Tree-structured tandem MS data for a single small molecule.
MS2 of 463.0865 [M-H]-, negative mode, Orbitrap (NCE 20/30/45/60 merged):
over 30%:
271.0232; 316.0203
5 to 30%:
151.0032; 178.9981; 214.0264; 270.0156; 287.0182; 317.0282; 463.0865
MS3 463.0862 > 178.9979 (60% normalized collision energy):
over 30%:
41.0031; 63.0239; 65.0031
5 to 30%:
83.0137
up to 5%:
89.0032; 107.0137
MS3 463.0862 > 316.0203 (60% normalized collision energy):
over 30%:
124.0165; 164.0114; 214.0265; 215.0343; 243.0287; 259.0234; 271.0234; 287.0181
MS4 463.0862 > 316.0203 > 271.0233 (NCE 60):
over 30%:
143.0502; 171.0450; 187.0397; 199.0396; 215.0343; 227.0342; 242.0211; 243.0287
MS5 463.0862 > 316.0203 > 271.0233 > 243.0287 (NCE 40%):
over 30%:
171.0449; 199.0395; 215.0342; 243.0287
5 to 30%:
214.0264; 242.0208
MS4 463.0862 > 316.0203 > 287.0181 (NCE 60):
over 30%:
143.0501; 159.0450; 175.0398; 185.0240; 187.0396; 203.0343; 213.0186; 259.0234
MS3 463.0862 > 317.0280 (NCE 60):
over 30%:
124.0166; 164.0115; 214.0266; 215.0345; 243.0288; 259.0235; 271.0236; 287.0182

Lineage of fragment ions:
C21H19O12- -(C6H11O4)-> C15H8O8- -(CHO2)-> C14H7O6- -(CO)-> C13H7O5-
C21H19O12- -(C6H11O4)-> C15H8O8- -(CHO)-> C14H7O7-
C21H19O12- -(C6H10O4)-> C15H9O8-
1. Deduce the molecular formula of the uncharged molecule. C21H20O12
2. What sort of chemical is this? Phenylpropanoids and polyketides > Flavonoids > Flavonoid glycosides
3. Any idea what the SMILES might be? CC1OC(Oc2c(-c3cc(O)c(O)c(O)c3)oc3cc(O)cc(O)c3c2=O)C(O)C(O)C1O
4. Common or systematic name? Myricitrin
5. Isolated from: Morella rubra, Vicia faba, Nymphaea nouchali and others
